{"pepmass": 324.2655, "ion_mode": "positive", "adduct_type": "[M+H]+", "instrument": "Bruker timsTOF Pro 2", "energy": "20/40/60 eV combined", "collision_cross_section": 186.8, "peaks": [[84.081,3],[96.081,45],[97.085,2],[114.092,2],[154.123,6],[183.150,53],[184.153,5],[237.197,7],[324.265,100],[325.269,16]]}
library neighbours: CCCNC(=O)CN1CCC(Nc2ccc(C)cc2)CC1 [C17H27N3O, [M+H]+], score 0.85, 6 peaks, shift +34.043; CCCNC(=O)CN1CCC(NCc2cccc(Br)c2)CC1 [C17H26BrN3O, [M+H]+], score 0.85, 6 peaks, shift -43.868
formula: C18H33N3O2
precursor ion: C18H34N3O2+
fragments: 237.197 C14H25N2O+; 183.150 C10H19N2O+; 154.123 C9H16NO+; 96.081 C6H10N+
diagnostic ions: 84.081 = tetrahydropyridinium (piperidine type)
smiles: CC1CC(C)CN(C(=O)CN2CCCC(NC(=O)C(C)C)C2)C1
name: N-{1-[2-(3,5-dimethylpiperidin-1-yl)-2-oxoethyl]piperidin-3-yl}-2-methylpropanamide
